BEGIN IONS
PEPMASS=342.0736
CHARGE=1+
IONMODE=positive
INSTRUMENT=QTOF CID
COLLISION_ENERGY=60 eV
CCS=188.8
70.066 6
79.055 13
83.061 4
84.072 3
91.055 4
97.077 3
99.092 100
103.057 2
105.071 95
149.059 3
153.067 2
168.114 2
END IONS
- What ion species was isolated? [M+H]+
- Formula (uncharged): C11H14F3N3O4S
- Write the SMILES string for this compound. Cn1cc(S(=O)(=O)NC2CCC(C(=O)O)C2)c(C(F)(F)F)n1
